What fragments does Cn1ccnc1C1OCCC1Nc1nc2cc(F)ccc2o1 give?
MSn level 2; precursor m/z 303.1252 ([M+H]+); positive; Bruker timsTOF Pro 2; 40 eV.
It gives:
151.087	999
133.076	490 [C8H9N2+]
109.040	418 [C5H5N2O+]
83.061	256 [C4H7N2+]
123.092	239 [C7H11N2+]
121.076	194 [C7H9N2+]
123.056	134 [C6H7N2O+]
285.115	107 [C15H14FN4O+]
203.062	82 [C11H8FN2O+]
